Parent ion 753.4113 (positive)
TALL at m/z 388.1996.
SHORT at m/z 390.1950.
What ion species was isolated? [2M+Na]+
Based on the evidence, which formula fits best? C22H27N3O2
Which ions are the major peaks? 388.1996 C22H27N3NaO2+
Instrument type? Bruker timsTOF Pro 2
Collision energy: 40 eV
Collision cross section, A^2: 271.8
